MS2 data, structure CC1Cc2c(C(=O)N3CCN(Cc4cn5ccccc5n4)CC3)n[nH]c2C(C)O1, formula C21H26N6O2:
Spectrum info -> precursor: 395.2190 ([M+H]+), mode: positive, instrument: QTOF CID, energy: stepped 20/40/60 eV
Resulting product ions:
strong (>30%): 131.061 395.219
medium (5-30%): 105.045 217.145 309.135
weak (<5%): 78.034 133.075 179.083 265.109
